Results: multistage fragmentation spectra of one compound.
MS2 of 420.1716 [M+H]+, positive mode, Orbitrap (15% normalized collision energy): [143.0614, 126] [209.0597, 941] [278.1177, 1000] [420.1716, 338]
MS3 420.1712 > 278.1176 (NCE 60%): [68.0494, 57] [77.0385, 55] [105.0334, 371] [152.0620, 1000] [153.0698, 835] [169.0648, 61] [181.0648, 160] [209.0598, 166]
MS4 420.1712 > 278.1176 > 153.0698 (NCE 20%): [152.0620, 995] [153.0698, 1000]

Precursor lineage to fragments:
C24H23FN3O3+ -(C6H7FN2O)-> C18H16NO2+ -(C6H7NO2)-> C12H9+
Question: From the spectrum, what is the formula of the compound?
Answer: C24H22FN3O3
Question: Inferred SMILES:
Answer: CCc1ncnc(OC2CCN(C(=O)c3ccccc3C(=O)c3ccccc3)C2)c1F
